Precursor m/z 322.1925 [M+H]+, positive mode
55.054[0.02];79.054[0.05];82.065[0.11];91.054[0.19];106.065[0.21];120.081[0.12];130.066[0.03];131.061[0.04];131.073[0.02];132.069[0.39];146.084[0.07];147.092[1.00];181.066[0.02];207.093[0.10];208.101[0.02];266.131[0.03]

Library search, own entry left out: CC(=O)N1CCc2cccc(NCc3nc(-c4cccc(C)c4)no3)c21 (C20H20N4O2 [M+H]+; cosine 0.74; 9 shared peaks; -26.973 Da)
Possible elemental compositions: C17H24FN3O2 (-0.1 ppm), C10H24FN9S (-2.2 ppm), C20H23N3O (+3.5 ppm), C14H25F2N3O3 (-3.7 ppm), C10H21F2N9O (+4.7 ppm); 9 CHNOPSFCl formulas within 5 ppm
Proposed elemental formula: C20H23N3O
Class-specific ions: 91.054 = benzyl/tropylium
SMILES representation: CC(CCc1ccccc1)NC(=O)Nc1cn(C)c2ccccc12
Which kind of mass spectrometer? Orbitrap ID-X
Collision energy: NCE 60%
